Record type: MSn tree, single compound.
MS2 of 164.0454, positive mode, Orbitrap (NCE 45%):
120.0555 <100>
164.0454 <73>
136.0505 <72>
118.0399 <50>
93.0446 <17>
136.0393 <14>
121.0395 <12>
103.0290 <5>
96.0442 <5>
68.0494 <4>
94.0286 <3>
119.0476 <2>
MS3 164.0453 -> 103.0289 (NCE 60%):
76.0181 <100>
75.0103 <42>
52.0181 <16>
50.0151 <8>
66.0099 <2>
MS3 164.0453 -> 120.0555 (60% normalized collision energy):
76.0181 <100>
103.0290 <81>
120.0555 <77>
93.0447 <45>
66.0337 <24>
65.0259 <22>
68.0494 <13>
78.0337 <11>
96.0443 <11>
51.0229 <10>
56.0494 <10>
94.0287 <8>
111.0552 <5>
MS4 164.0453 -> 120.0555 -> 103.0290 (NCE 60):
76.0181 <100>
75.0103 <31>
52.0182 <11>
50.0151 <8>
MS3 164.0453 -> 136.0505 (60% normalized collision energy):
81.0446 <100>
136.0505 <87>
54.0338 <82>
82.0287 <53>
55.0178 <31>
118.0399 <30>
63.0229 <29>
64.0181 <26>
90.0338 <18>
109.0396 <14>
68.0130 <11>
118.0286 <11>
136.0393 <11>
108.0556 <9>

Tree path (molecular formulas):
C7H6N3O2+ -(CH3NO2)-> C6H3N2+
C7H6N3O2+ -(CO2)-> C6H6N3+ -(H3N)-> C6H3N2+
C7H6N3O2+ -(CO)-> C6H6N3O+
1. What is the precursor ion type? [M+H]+
2. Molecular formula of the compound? C7H5N3O2
3. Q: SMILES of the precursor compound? O=C(O)c1cnc2nc[nH]c2c1
4. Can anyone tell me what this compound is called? 3H-IMIDAZO[4,5-B]PYRIDINE-6-CARBOXYLIC ACID
